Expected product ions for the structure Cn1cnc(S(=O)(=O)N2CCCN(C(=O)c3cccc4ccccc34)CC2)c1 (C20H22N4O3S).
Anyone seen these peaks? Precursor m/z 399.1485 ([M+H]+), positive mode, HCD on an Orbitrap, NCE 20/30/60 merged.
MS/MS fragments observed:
[91.0538, 6]; [145.0644, 16]; [155.0488, 100] (C11H7O+); [155.0606, 16]; [210.1028, 2]; [399.1485, 23] (C20H23N4O3S+)
